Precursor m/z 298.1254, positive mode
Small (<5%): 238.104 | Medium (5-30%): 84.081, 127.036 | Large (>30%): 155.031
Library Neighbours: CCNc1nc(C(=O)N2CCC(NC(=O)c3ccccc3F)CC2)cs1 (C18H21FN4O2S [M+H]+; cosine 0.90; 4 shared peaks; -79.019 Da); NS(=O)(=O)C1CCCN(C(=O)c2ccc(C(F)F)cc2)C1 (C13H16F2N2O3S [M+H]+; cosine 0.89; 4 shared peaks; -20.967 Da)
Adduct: [M+H]+
Neutral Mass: 297.1176
Formula: C15H17F2NO3
Smiles: O=C(O)CC1CCCCN1C(=O)c1ccc(C(F)F)cc1
Instrument: Bruker timsTOF Pro 2
Collision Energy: 40 eV
Ccs: 165.6
